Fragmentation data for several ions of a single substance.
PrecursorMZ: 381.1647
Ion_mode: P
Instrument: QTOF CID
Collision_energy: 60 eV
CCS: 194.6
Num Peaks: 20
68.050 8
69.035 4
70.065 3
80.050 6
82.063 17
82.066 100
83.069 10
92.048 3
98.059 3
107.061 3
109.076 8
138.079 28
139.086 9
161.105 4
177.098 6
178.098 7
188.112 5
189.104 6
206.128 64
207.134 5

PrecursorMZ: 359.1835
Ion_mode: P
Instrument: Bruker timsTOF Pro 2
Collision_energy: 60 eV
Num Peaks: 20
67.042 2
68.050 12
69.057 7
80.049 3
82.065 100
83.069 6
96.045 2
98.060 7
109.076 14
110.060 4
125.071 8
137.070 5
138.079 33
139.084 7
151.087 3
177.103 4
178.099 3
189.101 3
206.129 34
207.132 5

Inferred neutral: 358.1755 from 381.1647 as [M+Na]+; 358.1762 from 359.1835 as [M+H]+
Q: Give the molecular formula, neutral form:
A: C17H22N6O3
Q: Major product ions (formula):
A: from the [M+H]+ precursor, 206.129 C11H16N3O+; 125.071 C6H9N2O+; 109.076 C6H9N2+; 82.065 C5H8N+; 68.050 C4H6N+
Q: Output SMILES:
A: CCc1cc(O)nc(CN2CCCC2c2nc(C(=O)NC3CC3)no2)n1
